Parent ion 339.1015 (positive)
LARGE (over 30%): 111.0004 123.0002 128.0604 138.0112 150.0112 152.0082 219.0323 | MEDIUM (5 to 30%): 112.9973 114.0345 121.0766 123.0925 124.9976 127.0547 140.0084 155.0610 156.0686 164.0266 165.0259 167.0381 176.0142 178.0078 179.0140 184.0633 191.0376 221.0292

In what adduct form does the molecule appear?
[M+H]+
Formulas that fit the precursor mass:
C21H16F2S (+0.4 ppm), C15H18N2O5S (+1.7 ppm), C18H15ClN4O (+2.3 ppm), C14H23ClO5S (-3.7 ppm), C9H20F2N2O7S (-5.0 ppm); 95 CHNOPSFCl formulas within 10 ppm
What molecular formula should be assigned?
C18H15ClN4O
Determine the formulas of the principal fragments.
219.0323 C11H8ClN2O+, 156.0686 C10H8N2+, 155.0610 C10H7N2+, 121.0766 C7H9N2+, 111.0004 C6H4Cl+
Anyone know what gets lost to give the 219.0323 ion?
C7H8N2
What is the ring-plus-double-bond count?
13
Canonical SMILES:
Cc1nn(-c2ccc(Cl)cc2)cc1C(=O)N1CCc2cnccc21
Which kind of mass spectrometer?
Bruker timsTOF Pro 2
Energy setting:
60 eV
Collision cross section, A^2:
188.7
